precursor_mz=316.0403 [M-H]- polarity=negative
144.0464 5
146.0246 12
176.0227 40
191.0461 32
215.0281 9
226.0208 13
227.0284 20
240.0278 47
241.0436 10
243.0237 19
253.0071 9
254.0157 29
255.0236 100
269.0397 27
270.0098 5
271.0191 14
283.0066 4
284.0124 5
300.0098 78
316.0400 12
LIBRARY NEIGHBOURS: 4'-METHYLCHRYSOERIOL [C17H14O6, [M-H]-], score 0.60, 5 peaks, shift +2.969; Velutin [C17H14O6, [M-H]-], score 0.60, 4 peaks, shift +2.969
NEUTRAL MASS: 317.0470
CANDIDATE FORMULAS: C14H11N3O4S (+1.7 ppm), C12H13FNO6P (+3.5 ppm), C19H8FNO3 (-3.9 ppm), C13H16ClNO4S (-4.0 ppm); 70 CHNOPSFCl formulas within 10 ppm
FORMULA: C14H11N3O4S
PRECURSOR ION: C14H10N3O4S-
RDBE: 11
SMILES: c1c(Cc2nc3ccsc3c(=O)[nH]2)ccc([N+](=O)[O-])c1OC
NAME: 2-[(3-methoxy-4-nitrophenyl)methyl]-3H,4H-thieno[3,2-d]pyrimidin-4-one
INSTRUMENT: Bruker timsTOF Pro 2
COLLISION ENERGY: 40 eV
CCS: 172.4
